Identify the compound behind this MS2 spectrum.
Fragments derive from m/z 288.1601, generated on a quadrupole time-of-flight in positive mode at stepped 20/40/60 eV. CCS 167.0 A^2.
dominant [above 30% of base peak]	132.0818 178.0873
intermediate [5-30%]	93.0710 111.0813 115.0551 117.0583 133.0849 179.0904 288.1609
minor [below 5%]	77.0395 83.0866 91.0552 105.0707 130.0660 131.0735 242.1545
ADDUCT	[M+H]+
NEUTRAL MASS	287.1521
PRECURSOR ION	C17H22NO3+
FRAGMENTS	242.1545 C16H20NO+; 178.0873 C10H12NO2+; 132.0818 C9H10N+; 130.0660 C9H8N+; 117.0583 C8H7N+; 115.0551 C9H7+; 111.0813 C7H11O+; 93.0710 C7H9+
NEUTRAL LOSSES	CH2O2 (formic acid (or H2O + CO)) to 242.1545
DIAGNOSTIC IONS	91.0552 = benzyl/tropylium; 77.0395 = phenyl
FORMULA	C17H21NO3
RDBE	8
GROUPS	carboxylic acid; amide; benzene ring
SMILES	O=C(O)C1CCN(C(=O)CCC2CCC2)c2ccccc21
NAME	1-(3-cyclobutylpropanoyl)-1,2,3,4-tetrahydroquinoline-4-carboxylic acid
